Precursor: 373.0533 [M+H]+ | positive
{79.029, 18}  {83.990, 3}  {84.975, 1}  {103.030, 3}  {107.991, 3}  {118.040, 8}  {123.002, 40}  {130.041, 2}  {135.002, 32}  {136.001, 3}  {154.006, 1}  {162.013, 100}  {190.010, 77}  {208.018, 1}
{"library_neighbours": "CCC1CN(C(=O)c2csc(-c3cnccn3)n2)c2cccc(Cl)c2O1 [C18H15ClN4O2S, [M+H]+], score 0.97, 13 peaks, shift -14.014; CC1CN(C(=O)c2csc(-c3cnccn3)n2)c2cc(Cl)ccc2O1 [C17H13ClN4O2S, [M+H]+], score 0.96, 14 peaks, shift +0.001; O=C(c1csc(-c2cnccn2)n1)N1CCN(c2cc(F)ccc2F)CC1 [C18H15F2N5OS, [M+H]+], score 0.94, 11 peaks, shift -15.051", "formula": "C17H13ClN4O2S", "precursor_ion": "C17H14ClN4O2S+", "fragments": "162.013 C7H4N3S+, 135.002 C6H3N2S+, 123.002 C5H3N2S+, 79.029 C4H3N2+", "smiles": "CC1CN(C(=O)c2csc(-c3cnccn3)n2)c2cccc(Cl)c2O1", "name": "8-chloro-2-methyl-4-[2-(pyrazin-2-yl)-1,3-thiazole-4-carbonyl]-3,4-dihydro-2H-1,4-benzoxazine", "instrument": "Bruker timsTOF Pro 2", "collision_energy": "60 eV", "ccs": "185.7"}
